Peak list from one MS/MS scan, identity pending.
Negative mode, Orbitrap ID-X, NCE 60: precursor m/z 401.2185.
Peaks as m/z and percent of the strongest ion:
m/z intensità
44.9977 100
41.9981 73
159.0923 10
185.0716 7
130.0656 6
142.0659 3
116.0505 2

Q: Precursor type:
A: [M+HCOO]-
Q: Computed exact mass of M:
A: 356.2212
Q: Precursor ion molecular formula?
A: C21H29N4O4-
Q: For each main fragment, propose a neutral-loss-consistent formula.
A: 185.0716 C11H9N2O-, 159.0923 C10H11N2-, 130.0656 C9H8N-, 41.9981 CNO-
Q: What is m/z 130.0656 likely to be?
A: C9H8N-
Q: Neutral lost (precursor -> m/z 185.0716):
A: C10H20N2O3
Q: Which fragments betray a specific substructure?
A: 41.9981 = cyanate
Q: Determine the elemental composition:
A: C20H28N4O2
Q: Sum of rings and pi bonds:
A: 9
Q: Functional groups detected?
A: tertiary amine, urea, benzene ring, indole, morpholine, pyrrolidine
Q: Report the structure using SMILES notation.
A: O=C(NCCc1c[nH]c2ccccc12)N1CCCC1CN1CCOCC1
